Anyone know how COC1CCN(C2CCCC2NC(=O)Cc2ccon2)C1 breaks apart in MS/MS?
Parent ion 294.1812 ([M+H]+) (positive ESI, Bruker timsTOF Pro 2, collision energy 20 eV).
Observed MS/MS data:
84.0818=5 = C5H10N+
102.0921=5 = C5H12NO+
110.0241=3 = C5H4NO2+
127.0509=7 = C5H7N2O2+
185.1656=3 = C10H21N2O+
193.0981=84 = C10H13N2O2+
294.1822=100 = C15H24N3O3+
